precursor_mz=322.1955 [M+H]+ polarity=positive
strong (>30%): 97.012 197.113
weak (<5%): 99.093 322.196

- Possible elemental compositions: C17H27N3OS (+2.3 ppm), C14H25F6N (-2.8 ppm), C22H24FN (-3.3 ppm), C14H25F2N3O3 (+5.7 ppm); 19 CHNOPSFCl formulas within 10 ppm
- Formula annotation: C17H27N3OS
- Which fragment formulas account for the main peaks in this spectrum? 197.113 C10H17N2S+; 97.012 C5H5S+
- Any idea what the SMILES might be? O=C(NC1CCCCC1)N1CCCN(Cc2cccs2)CC1
- Instrument: Bruker timsTOF Pro 2
- Which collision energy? stepped 20/40/60 eV
- CCS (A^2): 178.6
